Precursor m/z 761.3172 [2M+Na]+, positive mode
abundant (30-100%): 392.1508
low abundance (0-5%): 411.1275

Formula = C19H23N5OS
Instrument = Bruker timsTOF Pro 2
Collision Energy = 40 eV
Ccs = 272.8
